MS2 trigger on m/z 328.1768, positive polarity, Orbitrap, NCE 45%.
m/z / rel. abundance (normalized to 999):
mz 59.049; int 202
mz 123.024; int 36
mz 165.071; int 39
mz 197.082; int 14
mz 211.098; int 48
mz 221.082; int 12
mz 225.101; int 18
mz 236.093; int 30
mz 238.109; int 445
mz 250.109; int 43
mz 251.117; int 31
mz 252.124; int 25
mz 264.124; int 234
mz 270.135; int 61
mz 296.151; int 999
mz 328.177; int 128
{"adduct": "[M+H]+", "neutral_mass": "327.1695", "precursor_ion": "C17H22N5O2+", "formula": "C17H21N5O2", "rdbe": "10", "groups": "methoxy; aniline nitrogen; benzene ring; pyrazole; pyrimidine", "smiles": "COCCN(CCOC)c1ncnc2c1cnn2-c1ccccc1", "name": "N,N-bis(2-methoxyethyl)-1-phenyl-1H-pyrazolo[3,4-d]pyrimidin-4-amine"}
